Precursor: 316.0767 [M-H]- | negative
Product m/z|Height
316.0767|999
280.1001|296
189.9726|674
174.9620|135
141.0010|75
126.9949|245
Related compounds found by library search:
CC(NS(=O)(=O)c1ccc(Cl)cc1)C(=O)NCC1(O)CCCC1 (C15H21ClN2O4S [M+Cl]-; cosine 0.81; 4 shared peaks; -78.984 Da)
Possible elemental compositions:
C13H20NO4PS (-3.4 ppm), C12H19ClF3NOS (+3.7 ppm), C18H11F4N (+3.8 ppm), C14H20ClNO3S (-4.0 ppm), C16H8FN7 (+4.6 ppm); 30 CHNOPSFCl formulas within 5 ppm
Neutral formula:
C14H20ClNO3S
Identify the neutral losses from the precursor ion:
ClH (hydrogen chloride) to 280.1001
Compound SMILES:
O=S(=O)(NCC(O)C1CCCCC1)c1ccccc1Cl
Which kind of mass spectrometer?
Orbitrap ID-X
Energy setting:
NCE 30
